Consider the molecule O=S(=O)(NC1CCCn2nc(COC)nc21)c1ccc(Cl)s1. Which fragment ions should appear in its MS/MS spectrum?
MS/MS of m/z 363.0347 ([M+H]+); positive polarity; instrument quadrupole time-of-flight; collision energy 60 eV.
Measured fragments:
(68.0500 0.13) (82.0404 0.09) (83.0481 0.47) (96.0565 0.16) (97.0643 0.09) (121.0516 0.11) (149.0833 0.38) (150.0908 1.00)
Ion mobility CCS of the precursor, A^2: 177.7
